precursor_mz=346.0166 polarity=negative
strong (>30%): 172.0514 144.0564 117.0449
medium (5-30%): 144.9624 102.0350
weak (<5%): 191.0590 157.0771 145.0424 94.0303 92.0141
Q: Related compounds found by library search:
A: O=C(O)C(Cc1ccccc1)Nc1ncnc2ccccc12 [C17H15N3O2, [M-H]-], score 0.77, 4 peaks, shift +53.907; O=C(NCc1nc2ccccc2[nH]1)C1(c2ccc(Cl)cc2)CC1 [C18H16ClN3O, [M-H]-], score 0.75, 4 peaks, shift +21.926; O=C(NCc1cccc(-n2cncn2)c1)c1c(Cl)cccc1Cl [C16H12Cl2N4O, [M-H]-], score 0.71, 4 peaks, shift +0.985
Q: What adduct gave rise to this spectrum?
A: [M-H]-
Q: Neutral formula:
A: C16H11Cl2N3O2
Q: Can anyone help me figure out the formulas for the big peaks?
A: 172.0514 C9H6N3O-, 144.9624 C6H3Cl2-, 144.0564 C8H6N3-
Q: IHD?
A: 12
Q: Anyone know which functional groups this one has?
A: ester, benzene ring, pyrimidine, aryl chloride
Q: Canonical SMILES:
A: Nc1nc(COC(=O)c2c(Cl)cccc2Cl)nc2ccccc12
Q: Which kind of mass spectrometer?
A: Bruker timsTOF Pro 2
Q: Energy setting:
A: 60 eV
Q: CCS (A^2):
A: 178.2
